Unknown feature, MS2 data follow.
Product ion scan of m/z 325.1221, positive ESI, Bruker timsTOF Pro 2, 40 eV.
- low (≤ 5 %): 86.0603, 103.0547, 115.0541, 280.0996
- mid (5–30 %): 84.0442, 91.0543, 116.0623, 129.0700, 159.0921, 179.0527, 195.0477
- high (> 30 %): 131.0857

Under [M+H]+, neutral M equals 325.1221 - 1.0073 = 324.1148 Da.
Even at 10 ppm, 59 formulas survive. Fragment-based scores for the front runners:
C13H14F2N6O2 +0.6 ppm, 93%
C15H20N2O4S +1.4 ppm, 100%
C9H21N6O3PS +4.6 ppm, 99%
The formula C15H20N2O4S best accounts for the observed fragments, at +1.4 ppm and RDBE 7.
Candidate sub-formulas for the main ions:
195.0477 C10H11O2S+, loss of C5H10N2O2
179.0527 C10H11OS+, loss of C5H10N2O3
131.0857 C10H11+, loss of C5H10N2O4S
129.0700 C10H9+, loss of C5H12N2O4S
91.0543 C7H7+, loss of C8H14N2O4S; benzyl/tropylium
Fragment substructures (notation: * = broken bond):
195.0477 *S(=O)(=O)c1ccc2c(c1)CCCC2
131.0857 *c1ccc2c(c1)CCCC2
129.0700 *c1ccc2c(c1)CCCC2
The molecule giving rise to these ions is NC(=O)C1COCCN1S(=O)(=O)c1ccc2c(c1)CCCC2 (C15H20N2O4S).
